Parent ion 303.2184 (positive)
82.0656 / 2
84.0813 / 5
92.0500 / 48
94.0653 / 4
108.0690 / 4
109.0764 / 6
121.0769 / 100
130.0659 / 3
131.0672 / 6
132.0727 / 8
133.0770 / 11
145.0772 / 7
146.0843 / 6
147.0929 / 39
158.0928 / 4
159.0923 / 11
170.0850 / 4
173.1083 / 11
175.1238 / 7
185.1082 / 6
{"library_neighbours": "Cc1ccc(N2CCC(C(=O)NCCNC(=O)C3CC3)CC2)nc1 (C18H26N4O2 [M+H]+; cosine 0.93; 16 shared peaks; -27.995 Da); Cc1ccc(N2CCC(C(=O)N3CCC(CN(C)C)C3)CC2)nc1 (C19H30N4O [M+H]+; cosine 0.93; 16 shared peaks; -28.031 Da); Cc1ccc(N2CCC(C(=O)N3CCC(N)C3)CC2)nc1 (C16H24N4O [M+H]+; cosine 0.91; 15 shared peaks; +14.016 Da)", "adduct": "[M+H]+", "formula": "C17H26N4O", "fragments": "173.1083 C11H13N2+, 147.0929 C9H11N2+, 133.0770 C8H9N2+, 121.0769 C7H9N2+, 92.0500 C6H6N+", "name": "1-[1-(5-methylpyridin-2-yl)piperidine-4-carbonyl]piperidin-3-amine", "smiles": "Cc1ccc(N2CCC(C(=O)N3CCCC(N)C3)CC2)nc1", "instrument": "Bruker timsTOF Pro 2", "collision_energy": "60 eV", "ccs": "173.1"}
